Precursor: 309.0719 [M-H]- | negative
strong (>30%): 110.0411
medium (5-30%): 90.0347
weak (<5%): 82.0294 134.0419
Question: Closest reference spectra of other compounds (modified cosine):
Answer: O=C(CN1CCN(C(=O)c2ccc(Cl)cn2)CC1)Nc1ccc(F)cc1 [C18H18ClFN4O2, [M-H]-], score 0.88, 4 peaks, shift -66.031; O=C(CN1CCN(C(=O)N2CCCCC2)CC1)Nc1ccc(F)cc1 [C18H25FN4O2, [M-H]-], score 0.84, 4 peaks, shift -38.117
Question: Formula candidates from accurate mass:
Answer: C14H15FN2O3S (+1.4 ppm), C15H8F2N6 (+4.3 ppm), C14H18N2O2S2 (-5.8 ppm); 64 CHNOPSFCl formulas within 10 ppm
Question: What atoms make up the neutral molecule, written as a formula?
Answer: C14H15FN2O3S
Question: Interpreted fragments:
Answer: 110.0411 C6H5FN-, 90.0347 C6H4N-
Question: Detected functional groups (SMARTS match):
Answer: amide; benzene ring; aryl fluoride
Question: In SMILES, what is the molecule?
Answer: c1cccc(NC(=O)C(C)S(=O)Cc2cc(C)on2)c1F
Question: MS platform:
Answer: Bruker timsTOF Pro 2
Question: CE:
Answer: 60 eV
Question: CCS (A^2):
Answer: 168.3
